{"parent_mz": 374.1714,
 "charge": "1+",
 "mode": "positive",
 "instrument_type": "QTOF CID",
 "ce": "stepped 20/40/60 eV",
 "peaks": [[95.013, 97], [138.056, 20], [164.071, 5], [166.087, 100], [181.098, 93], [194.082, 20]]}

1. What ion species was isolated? [M+H]+
2. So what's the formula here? C19H23N3O5
3. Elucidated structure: CC(C)C(NC(=O)c1ccco1)C(=O)N1CCN(C(=O)c2ccco2)CC1
4. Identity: N-{1-[4-(furan-2-carbonyl)piperazin-1-yl]-3-methyl-1-oxobutan-2-yl}furan-2-carboxamide
